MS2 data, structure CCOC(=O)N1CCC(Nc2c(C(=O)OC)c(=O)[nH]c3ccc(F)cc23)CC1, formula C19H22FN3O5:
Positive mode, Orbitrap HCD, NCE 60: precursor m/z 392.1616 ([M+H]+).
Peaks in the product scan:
241.0773	100	C14H10FN2O+
82.0649	28	C5H8N+
67.0540	24	C5H7+
243.0930	22	C14H12FN2O+
271.0880	19	C15H12FN2O2+
253.0774	19	C15H10FN2O+
126.0548	19	C6H8NO2+
270.1040	17	C15H13FN3O+
229.0774	15	C13H10FN2O+
84.0806	15	C5H10N+
223.0515	8	C10H8FN2O3+
296.0835	7	C16H11FN3O2+
